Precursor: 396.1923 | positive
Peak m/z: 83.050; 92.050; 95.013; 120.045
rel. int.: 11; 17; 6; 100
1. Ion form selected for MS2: [M+H]+
2. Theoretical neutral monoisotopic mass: 395.1845
3. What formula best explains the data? C22H25N3O4
4. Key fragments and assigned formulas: 120.045 C7H6NO+, 95.013 C5H3O2+, 92.050 C6H6N+, 83.050 C5H7O+
5. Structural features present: amide, benzene ring, piperidine, furan
6. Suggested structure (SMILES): CC1CC1C(=O)Nc1ccc(C(=O)NC2CCN(C(=O)c3ccco3)CC2)cc1
7. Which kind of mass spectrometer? Bruker timsTOF Pro 2
8. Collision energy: 60 eV
9. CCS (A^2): 193.0
